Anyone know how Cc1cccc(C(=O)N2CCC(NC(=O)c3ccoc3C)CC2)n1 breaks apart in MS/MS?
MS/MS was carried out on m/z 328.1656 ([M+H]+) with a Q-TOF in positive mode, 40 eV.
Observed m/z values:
203.118 4 C12H15N2O+
149.072 3 C8H9N2O+
120.045 8 C7H6NO+
109.029 100 C6H5O2+
92.050 32 C6H6N+
